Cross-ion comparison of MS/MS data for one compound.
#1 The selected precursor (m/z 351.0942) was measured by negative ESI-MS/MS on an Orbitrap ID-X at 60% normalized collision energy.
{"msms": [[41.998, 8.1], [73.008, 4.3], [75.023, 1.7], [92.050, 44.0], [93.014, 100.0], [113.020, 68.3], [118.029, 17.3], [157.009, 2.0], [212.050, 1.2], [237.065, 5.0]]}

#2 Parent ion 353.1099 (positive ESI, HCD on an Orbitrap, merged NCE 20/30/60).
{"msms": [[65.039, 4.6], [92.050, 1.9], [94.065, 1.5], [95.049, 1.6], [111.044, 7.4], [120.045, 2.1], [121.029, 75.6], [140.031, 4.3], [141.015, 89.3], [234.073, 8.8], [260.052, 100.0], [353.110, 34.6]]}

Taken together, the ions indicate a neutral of 352.1015 from 351.0942 as [M-H]-; 352.1026 from 353.1099 as [M+H]+.
Molecular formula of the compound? C20H14F2N2O2. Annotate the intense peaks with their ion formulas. from the [M+H]+ precursor, 260.052 C14H8F2NO2+, 234.073 C13H10F2NO+, 141.015 C7H3F2O+, 140.031 C7H4F2N+. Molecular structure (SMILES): O=C(Nc1ccccc1)c1ccc(NC(=O)c2cc(F)ccc2F)cc1.
